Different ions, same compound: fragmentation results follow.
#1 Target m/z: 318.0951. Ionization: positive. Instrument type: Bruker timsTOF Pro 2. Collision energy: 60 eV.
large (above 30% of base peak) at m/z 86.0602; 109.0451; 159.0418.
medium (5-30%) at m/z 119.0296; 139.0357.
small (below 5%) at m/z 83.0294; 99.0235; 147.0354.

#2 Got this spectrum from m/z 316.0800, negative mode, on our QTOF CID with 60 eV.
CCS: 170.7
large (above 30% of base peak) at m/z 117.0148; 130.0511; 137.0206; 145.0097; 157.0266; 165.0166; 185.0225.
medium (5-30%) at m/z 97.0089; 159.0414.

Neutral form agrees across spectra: 317.0878 from 318.0951 as [M+H]+, 317.0873 from 316.0800 as [M-H]-.
{"formula": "C14H14F3NO4", "fragments": "from the [M+H]+ precursor, 159.0418 C8H6F3+, 139.0357 C8H5F2+, 119.0296 C8H4F+, 109.0451 C7H6F+, 86.0602 C4H8NO+", "smiles": "O=C(O)C1COCCN1C(=O)Cc1ccc(C(F)(F)F)cc1", "name": "4-{2-[4-(trifluoromethyl)phenyl]acetyl}morpholine-3-carboxylic acid"}
